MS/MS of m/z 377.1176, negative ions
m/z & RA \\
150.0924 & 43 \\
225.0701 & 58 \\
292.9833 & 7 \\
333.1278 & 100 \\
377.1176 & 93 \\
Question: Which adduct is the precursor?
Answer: [M-H]-
Question: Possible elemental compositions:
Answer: C18H22N2O5S (-0.2 ppm), C12H20F5N4O2P (+1.3 ppm), C15H26ClF3O3S (+1.5 ppm), C13H22F4N2O4S (+3.3 ppm), C19H24ClN2O2P (-4.0 ppm); 70 CHNOPSFCl formulas within 5 ppm
Question: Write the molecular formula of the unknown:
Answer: C18H22N2O5S
Question: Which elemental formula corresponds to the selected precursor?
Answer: C18H21N2O5S-
Question: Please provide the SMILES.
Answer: CC1=C(C(=O)N2CCN(S(=O)(=O)c3ccc(C(=O)O)cc3)CC2)CCC1
Question: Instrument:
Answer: Orbitrap ID-X
Question: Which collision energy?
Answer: NCE 20
